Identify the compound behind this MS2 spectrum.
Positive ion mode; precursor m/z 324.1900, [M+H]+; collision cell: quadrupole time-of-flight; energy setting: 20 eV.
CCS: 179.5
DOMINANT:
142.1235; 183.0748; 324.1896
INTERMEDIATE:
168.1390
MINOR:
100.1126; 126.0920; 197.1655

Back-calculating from [M+H]+, 324.1900 - 1.0073 yields a neutral mass of 323.1827 Da.
With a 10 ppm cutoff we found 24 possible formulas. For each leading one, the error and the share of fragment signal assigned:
C14H24F3N3O2 +2.0 ppm, 100%
C12H21N9O2 +2.8 ppm, 100%
C11H25N5O6 +6.9 ppm, 100%
The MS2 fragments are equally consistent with C14H24F3N3O2 and with C12H21N9O2; C14H24F3N3O2 is the formula (+2.0 ppm, RDBE 3).
Main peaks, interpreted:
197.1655 C11H21N2O+, loss of C3H4F3NO
183.0748 C6H10F3N2O+, loss of C8H15NO
168.1390 C10H18NO+, loss of C4H7F3N2O
142.1235 C8H16NO+, loss of C6H9F3N2O
126.0920 C7H12NO+, loss of C7H13F3N2O
For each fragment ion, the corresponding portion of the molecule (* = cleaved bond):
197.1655 *CNC(C)CC(=O)N1CCCCCC1
183.0748 *C(C)NCC(=O)NCC(F)(F)F
168.1390 *C(C)CC(=O)N1CCCCCC1
142.1235 *CC(=O)N1CCCCCC1
Everything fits 2-{[4-(azepan-1-yl)-4-oxobutan-2-yl]amino}-N-(2,2,2-trifluoroethyl)acetamide, C14H24F3N3O2, SMILES CC(CC(=O)N1CCCCCC1)NCC(=O)NCC(F)(F)F.
